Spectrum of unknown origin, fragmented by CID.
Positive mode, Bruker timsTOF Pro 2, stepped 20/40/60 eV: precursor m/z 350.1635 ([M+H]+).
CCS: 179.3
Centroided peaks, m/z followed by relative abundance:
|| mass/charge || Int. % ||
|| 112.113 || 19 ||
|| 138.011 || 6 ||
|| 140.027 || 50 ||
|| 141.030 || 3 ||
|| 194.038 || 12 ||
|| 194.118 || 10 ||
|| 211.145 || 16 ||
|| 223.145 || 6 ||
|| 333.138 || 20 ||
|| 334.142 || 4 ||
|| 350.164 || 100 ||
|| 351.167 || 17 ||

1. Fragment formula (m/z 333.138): C18H22ClN2O2+
2. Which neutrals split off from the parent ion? H3N (ammonia) to 333.138
3. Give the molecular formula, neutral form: C18H24ClN3O2
4. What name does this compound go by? 4-[3-(1-aminoethyl)piperidine-1-carbonyl]-1-(2-chlorophenyl)pyrrolidin-2-one
5. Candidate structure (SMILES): CC(N)C1CCCN(C(=O)C2CC(=O)N(c3ccccc3Cl)C2)C1
